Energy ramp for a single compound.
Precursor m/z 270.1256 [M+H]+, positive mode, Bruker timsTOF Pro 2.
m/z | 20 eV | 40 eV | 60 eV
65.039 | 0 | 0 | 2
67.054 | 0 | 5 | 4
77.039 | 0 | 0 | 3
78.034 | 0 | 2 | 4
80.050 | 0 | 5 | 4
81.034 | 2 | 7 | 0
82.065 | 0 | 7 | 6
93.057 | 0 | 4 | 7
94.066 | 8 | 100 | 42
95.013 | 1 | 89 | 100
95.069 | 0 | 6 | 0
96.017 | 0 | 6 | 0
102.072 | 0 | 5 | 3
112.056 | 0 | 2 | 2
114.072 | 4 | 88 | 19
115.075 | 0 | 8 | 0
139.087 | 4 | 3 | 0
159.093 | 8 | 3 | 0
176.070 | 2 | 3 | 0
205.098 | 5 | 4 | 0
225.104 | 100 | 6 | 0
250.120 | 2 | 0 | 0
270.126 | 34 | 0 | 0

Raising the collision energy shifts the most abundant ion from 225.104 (C11H14FN2O2+) to 95.013 (C5H3O2+).
{"fragments": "225.104 C11H14FN2O2+; 114.072 C6H9FN+; 95.013 C5H3O2+; 94.066 C6H8N+", "formula": "C12H16FN3O3", "smiles": "NC(=O)CN1CC(F)CC1CNC(=O)c1ccco1"}
